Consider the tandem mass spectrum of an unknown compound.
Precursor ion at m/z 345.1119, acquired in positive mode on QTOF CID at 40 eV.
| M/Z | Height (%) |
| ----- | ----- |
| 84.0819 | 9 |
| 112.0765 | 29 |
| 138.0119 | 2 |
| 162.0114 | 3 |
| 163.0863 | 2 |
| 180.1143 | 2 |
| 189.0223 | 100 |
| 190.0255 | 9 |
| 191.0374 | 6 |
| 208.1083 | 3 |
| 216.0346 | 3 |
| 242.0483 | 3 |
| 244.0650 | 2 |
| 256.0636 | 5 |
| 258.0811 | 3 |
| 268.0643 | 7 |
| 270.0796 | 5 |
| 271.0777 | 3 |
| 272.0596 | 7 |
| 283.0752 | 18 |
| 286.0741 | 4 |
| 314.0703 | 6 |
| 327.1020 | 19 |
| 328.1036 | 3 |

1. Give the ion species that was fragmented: [M+H]+
2. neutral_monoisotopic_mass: 344.1040
3. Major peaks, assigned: 327.1020 C17H16ClN4O+, 314.0703 C16H13ClN3O2+, 283.0752 C15H12ClN4+, 272.0596 C14H11ClN3O+, 268.0643 C15H11ClN3+, 189.0223 C10H6ClN2+, 112.0765 C6H10NO+, 84.0819 C5H10N+
4. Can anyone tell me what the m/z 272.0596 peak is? C14H11ClN3O+
5. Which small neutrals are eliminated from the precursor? H2O (water) to 327.1020, CH5N (methylamine) to 314.0703
6. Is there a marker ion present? 84.0819 = tetrahydropyridinium (piperidine type)
7. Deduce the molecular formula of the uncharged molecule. C17H17ClN4O2
8. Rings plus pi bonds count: 11
9. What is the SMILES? CN1CC(NC(=O)c2ccnc(-c3ccc(Cl)cc3)n2)CCC1=O
